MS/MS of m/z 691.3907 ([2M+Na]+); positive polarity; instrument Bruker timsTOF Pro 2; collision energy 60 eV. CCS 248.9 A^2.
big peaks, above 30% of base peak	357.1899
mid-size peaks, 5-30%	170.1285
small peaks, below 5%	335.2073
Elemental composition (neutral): C17H26N4O3
Main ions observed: 357.1899 C17H26N4NaO3+, 170.1285 C8H16N3O+
Q: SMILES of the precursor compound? C1CCC(N2CCNC2=O)CN1C(=O)Cc1c(CC)noc1CC
